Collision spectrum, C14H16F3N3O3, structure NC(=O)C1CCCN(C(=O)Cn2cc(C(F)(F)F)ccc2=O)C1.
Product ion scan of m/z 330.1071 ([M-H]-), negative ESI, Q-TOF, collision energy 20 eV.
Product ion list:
M/Z        int        assignment
================================
110.043    72
162.017    870        C6H3F3NO-
176.032    101
270.087    270        C12H11F3N3O-
270.092    44
290.094    712        C14H13FN3O3-
310.102    1000       C14H14F2N3O3-
330.107    666        C14H15F3N3O3-
CCS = 172.5
